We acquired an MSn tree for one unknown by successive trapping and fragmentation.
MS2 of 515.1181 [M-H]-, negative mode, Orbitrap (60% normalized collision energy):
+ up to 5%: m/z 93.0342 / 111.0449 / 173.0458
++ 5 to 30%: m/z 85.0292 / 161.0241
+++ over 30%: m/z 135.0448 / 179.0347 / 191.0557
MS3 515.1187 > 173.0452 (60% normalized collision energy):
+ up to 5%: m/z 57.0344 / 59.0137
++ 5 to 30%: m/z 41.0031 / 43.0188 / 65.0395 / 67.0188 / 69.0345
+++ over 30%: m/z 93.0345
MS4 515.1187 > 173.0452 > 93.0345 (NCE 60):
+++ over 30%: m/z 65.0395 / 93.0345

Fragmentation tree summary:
C25H23O12- -(C18H14O7)-> C7H9O5- -(CH4O4)-> C6H5O-
FORMULA	C25H24O12
SMILES	O=C(C=Cc1ccc(O)c(O)c1)OC1CC(OC(=O)C=Cc2ccc(O)c(O)c2)(C(=O)O)CC(O)C1O
NAME	Cynarin
MAIN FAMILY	Asteraceae
